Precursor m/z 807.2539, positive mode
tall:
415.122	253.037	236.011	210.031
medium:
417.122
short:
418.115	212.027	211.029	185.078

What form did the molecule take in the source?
[2M+Na]+
From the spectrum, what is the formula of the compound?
C18H21FN4O3S
What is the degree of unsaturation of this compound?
10
List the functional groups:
ester, methoxy, urea, benzene ring, aryl fluoride
What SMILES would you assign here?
COC(=O)CCc1nnc(NC(=O)NC2(c3ccc(F)cc3)CCCC2)s1
What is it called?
methyl 3-[5-({[1-(4-fluorophenyl)cyclopentyl]carbamoyl}amino)-1,3,4-thiadiazol-2-yl]propanoate
MS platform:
Bruker timsTOF Pro 2
CE:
60 eV
Collision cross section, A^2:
260.4
